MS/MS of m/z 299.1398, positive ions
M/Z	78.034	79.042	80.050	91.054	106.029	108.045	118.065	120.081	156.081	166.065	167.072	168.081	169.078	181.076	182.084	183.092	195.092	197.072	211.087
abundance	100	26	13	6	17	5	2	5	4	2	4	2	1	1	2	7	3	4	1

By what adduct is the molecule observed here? [M+H]+. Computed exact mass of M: 298.1317. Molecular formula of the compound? C17H18N2O3. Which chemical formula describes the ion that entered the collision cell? C17H19N2O3+. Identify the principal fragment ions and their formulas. 183.092 C12H11N2+; 120.081 C8H10N+; 108.045 C6H6NO+; 106.029 C6H4NO+; 91.054 C7H7+; 80.050 C5H6N+; 79.042 C5H5N+; 78.034 C5H4N+. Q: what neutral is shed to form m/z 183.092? C5H8O3. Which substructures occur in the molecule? ester; amide; methoxy; benzene ring; pyridine. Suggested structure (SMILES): COC(=O)CCN(C(=O)c1cccnc1)c1ccccc1C. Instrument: Bruker timsTOF Pro 2. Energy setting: 60 eV. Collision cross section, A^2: 169.3.
